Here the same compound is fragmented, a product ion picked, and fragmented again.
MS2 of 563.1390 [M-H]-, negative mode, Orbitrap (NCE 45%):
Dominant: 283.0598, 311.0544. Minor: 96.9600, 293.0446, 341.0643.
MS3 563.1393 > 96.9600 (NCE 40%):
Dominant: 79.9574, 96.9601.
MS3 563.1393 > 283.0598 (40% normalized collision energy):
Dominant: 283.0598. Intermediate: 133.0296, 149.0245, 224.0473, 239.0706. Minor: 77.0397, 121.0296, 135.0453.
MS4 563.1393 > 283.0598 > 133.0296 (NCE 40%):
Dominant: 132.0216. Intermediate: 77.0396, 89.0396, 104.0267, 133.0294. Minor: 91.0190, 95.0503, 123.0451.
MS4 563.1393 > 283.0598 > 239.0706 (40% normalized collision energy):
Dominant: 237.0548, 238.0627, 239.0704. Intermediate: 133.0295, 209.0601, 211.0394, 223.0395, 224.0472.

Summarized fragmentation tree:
C26H27O14- -(C10H16O9)-> C16H11O5- -(C8H6O3)-> C8H5O2-
C26H27O14- -(C10H16O9)-> C16H11O5- -(CO2)-> C15H11O3-
{"formula": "C26H28O14", "smiles": "O=c1c(-c2ccc(O)cc2)coc2c(C3OC(CO)C(O)C(OC4OCC(O)C(O)C4O)C3O)c(O)cc(O)c12"}
